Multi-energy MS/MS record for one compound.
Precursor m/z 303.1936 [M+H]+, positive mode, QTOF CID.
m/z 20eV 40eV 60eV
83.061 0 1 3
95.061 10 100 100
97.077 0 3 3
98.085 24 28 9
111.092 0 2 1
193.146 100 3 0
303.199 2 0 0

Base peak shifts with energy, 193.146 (C10H17N4+) first, then 95.061 (C5H7N2+) at the top of the ramp.
Fragments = 193.146 C10H17N4+, 98.085 C5H10N2+, 95.061 C5H7N2+
Formula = C15H22N6O
Smiles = CN1CCN(Cc2ccnn2C)CC1c1nc(C2CC2)no1
